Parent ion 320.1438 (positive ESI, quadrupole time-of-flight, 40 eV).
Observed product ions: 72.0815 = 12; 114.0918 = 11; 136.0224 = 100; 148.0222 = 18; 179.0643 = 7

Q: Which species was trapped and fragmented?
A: [M+H]+
Q: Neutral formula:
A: C16H21N3O2S
Q: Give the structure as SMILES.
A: O=C(C)NC(C(=O)N(C)Cc1nc2ccccc2s1)C(C)C
